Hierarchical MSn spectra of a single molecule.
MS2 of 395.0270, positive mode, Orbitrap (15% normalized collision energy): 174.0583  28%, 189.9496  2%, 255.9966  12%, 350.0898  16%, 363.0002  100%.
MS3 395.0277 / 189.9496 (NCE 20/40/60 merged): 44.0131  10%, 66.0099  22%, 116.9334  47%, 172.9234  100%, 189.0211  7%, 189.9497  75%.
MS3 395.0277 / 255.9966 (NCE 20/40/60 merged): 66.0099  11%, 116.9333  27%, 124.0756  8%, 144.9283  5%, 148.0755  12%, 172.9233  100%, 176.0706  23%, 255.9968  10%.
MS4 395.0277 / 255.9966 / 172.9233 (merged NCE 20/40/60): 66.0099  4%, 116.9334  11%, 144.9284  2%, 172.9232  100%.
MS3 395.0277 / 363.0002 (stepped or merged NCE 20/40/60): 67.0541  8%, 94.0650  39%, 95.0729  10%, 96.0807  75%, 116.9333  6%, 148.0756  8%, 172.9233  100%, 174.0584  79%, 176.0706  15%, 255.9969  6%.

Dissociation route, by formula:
C13H20BrN2O5S+, minus C8H15NO3S gives C5H5BrNO2+
C13H20BrN2O5S+, minus C3H9NO3S gives C10H11BrNO2+, minus C5H9N gives C5H2BrO2+
C13H20BrN2O5S+, minus CH4O gives C12H16BrN2O4S+
Q: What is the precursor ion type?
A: [M+H]+
Q: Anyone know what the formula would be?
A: C13H19BrN2O5S
Q: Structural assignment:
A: COC1(CNC(=O)c2ccc(Br)o2)CCN(S(C)(=O)=O)CC1
